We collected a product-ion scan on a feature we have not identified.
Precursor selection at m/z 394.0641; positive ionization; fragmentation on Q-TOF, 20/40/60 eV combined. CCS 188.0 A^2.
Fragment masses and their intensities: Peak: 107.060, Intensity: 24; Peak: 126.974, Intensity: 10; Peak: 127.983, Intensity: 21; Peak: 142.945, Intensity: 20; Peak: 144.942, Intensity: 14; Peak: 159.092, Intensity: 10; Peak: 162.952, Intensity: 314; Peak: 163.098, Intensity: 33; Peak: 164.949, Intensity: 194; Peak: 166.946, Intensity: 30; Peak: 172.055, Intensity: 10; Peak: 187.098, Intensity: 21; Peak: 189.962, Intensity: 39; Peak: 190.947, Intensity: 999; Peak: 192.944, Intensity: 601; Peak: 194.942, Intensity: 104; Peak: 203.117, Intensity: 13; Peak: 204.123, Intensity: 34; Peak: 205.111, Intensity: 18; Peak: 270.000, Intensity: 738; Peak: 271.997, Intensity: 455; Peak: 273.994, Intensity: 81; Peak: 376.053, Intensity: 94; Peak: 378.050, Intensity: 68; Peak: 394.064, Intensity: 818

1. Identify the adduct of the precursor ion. [M+H]+
2. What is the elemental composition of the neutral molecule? C17H14Cl2FN5O
3. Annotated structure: Cc1cc(C)nc(-n2nc(C)cc2NC(=O)c2cc(F)c(Cl)cc2Cl)n1
